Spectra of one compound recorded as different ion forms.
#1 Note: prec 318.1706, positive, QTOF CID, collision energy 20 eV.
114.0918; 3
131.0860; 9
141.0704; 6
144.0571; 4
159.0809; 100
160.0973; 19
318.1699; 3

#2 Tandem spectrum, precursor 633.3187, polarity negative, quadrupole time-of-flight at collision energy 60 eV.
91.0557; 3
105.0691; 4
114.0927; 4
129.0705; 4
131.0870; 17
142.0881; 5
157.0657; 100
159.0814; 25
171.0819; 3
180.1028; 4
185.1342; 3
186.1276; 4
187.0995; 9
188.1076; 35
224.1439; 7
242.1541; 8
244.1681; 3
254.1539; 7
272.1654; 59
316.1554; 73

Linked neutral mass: 317.1633 from 318.1706 as [M+H]+, 317.1630 from 633.3187 as [2M-H]-
FORMULA	C18H23NO4
FRAGMENTS	from the [M+H]+ precursor, 160.0973 C7H14NO3+; 159.0809 C11H11O+; 144.0571 C10H8O+; 141.0704 C11H9+; 131.0860 C10H11+
SMILES	Cc1ccccc1C1CC1C(=O)N(CC(=O)O)C1CCOCC1
NAME	2-{1-[2-(2-methylphenyl)cyclopropyl]-N-(oxan-4-yl)formamido}acetic acid
